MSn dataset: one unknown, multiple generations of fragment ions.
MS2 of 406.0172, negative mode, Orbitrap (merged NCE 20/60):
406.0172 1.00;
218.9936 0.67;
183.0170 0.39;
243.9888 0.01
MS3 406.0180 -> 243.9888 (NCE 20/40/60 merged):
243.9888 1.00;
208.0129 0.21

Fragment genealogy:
C16H7ClF6N3O- -(C7H5F3O)-> C9H2ClF3N3-
Q: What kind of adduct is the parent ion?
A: [M-H]-
Q: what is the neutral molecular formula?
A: C16H8ClF6N3O
Q: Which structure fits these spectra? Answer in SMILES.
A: c1(C(=O)Nc2ccc(C(F)(F)F)cc2)cc(Cl)cc2[nH]c(C(F)(F)F)nc12
